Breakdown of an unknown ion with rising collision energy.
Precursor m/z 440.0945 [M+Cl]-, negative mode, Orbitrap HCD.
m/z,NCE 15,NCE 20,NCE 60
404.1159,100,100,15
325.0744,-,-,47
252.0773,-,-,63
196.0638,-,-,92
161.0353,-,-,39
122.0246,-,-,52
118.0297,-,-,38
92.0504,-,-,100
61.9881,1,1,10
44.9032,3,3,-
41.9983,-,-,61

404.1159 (C23H19ClN3O2-) is most intense at low collision energy but is overtaken by 92.0504 (C6H6N-) at high collision energy.
1. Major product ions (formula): 404.1159 C23H19ClN3O2-, 325.0744 C18H14ClN2O2-, 252.0773 C14H10N3O2-, 161.0353 C8H5N2O2-, 118.0297 C7H4NO-, 92.0504 C6H6N-, 41.9983 CNO-
2. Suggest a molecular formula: C23H20ClN3O2
3. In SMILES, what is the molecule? O=C(NCC1(c2ccc(Cl)cc2)CC1)c1ccc(NC(=O)c2ccncc2)cc1
